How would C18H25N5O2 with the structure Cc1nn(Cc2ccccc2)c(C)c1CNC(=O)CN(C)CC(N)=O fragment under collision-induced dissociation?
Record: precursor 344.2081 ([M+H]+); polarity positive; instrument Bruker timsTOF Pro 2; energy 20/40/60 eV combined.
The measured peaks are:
strong (>30%): 91.0553 [C7H7+] 199.1234 [C13H15N2+]
medium (5-30%): 101.0717 [C4H9N2O+]
weak (<5%): 153.1024 166.0282 176.1146 188.1245 210.1318 216.1183 264.1224 [C15H14N5+] 311.1848 [C18H23N4O+]
